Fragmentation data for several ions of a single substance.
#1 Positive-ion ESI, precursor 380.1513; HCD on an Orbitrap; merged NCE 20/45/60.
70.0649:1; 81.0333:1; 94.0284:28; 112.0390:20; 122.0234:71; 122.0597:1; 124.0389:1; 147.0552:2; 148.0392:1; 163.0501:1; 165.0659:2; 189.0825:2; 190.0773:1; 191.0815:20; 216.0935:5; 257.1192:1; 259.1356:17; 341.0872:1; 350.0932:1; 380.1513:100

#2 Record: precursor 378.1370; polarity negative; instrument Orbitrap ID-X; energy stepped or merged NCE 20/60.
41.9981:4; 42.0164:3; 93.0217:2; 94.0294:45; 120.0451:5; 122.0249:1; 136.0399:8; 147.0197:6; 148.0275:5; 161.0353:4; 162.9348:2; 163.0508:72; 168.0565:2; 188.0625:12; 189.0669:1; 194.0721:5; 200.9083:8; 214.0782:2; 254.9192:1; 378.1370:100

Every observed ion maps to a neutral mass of 379.1440 from 380.1513 as [M+H]+; 379.1443 from 378.1370 as [M-H]-.
1. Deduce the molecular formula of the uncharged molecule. C20H18FN5O2
2. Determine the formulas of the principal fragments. from the [M-H]- precursor, 188.0625 C10H7FN3-, 163.0508 C8H7N2O2-, 147.0197 C7H3N2O2-, 136.0399 C7H6NO2-, 94.0294 C5H4NO-
3. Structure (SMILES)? O=C(c1cncc(O)c1)N1CCN(c2ncnc(-c3ccccc3)c2F)CC1
